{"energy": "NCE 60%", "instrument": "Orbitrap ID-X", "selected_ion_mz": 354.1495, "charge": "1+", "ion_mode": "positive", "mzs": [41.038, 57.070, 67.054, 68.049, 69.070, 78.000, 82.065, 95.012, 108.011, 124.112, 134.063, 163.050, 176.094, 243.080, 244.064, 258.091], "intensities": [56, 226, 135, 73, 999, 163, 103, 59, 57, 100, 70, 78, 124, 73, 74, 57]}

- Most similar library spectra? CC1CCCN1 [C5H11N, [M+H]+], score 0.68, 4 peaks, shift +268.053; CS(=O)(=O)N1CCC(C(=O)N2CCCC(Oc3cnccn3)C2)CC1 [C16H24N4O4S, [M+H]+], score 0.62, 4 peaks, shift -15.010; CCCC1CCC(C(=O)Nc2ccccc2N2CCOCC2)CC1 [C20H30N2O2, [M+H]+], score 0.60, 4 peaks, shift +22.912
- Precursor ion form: [M+H]+
- Theoretical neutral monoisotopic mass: 353.1409
- Formula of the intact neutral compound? C16H23N3O4S
- RDBE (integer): 7
- What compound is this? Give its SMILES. CCCCN(C)S(=O)(=O)c1cc(-c2nnc(C3CCCC3)o2)co1
- What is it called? N-butyl-4-(5-cyclopentyl-1,3,4-oxadiazol-2-yl)-N-methylfuran-2-sulfonamide
